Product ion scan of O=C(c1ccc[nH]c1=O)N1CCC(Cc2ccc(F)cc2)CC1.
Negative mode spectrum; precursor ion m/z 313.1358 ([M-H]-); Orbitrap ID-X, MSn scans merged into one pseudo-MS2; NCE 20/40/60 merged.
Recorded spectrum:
- Minor [≤ 5 %]: 41.0031 / 66.0348 / 107.0376 / 122.0246
- Intermediate [5–30 %]: 185.0718
- Dominant [> 30 %]: 94.0298 / 313.1359
